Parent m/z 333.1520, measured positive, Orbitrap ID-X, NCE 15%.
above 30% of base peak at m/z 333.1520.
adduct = [M+H]+
neutral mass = 332.1449
candidate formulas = C19H24O3S (+0.3 ppm), C17H18F2N4O (-0.4 ppm), C16H22F2O5 (+3.6 ppm); 28 CHNOPSFCl formulas within 5 ppm
formula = C17H18F2N4O
precursor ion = C17H19F2N4O+
